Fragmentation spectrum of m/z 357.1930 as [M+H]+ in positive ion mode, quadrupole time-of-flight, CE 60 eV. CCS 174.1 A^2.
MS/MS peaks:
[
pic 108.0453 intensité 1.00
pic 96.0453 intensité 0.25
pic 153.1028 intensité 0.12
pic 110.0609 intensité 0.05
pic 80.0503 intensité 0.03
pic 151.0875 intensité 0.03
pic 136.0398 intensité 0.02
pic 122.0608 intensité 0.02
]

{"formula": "C19H24N4O3", "precursor_ion": "C19H25N4O3+", "fragments": "153.1028 C8H13N2O+, 110.0609 C6H8NO+, 108.0453 C6H6NO+, 96.0453 C5H6NO+, 80.0503 C5H6N+", "rdbe": "10", "smiles": "CN(C)Cc1cc(OC2CCN(C(=O)c3cccc(=O)n3C)C2)ccn1"}
